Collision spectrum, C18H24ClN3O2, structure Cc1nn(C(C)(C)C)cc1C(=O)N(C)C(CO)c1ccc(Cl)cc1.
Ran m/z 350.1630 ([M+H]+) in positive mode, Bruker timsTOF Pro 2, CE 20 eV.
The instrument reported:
109.0394:13.5 C5H5N2O+
140.0823:38.0 C6H10N3O+
155.0260:9.6 C8H8ClO+
165.1026:40.8 C9H13N2O+
196.1451:38.6 C10H18N3O+
294.1010:100.0 C14H17ClN3O2+
319.1214:5.6 C17H20ClN2O2+
350.1633:38.9 C18H25ClN3O2+
